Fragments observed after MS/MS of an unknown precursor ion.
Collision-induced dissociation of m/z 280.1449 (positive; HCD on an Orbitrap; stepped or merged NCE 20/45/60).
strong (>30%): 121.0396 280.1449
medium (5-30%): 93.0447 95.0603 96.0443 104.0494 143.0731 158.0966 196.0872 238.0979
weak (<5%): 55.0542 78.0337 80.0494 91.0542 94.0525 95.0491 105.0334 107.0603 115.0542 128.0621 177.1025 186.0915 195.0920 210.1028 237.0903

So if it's [M+H]+, the molecule itself is 280.1449 - 1.0073 = 279.1376 Da.
Tolerance 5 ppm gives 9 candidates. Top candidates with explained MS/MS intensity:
C17H17N3O +1.7 ppm, 100%
C14H18FN3O2 -2.4 ppm, 84%
C7H15F2N9O +3.1 ppm, 65%
C15H22NO2P -4.3 ppm, 45%
C16H22ClNO -4.9 ppm, 44%
Chosen: C17H17N3O. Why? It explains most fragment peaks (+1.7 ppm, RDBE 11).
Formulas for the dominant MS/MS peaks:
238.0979 C14H12N3O+, loss of propene (C3H6)
121.0396 C6H5N2O+, loss of C11H13N
95.0603 C5H7N2+, loss of C12H11NO
93.0447 C5H5N2+, loss of C12H13NO
78.0337 C5H4N+, loss of C12H14N2O
Taken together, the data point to CCCc1c(-c2ccccc2)[nH]n(-c2ccccn2)c1=O (C17H17N3O).
